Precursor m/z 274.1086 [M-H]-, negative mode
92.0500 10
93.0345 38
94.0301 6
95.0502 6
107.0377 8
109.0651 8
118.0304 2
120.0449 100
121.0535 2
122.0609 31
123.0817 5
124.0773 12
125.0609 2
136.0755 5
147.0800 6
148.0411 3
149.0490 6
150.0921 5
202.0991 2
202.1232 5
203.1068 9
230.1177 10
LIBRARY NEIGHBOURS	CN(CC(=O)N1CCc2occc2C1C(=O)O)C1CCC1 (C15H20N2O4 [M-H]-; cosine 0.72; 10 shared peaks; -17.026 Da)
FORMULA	C15H17NO4
SMILES	O=C(O)C1c2ccoc2CCN1C(=O)C1CC2CC2C1
INSTRUMENT	Bruker timsTOF Pro 2
COLLISION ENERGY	40 eV
CCS	166.5
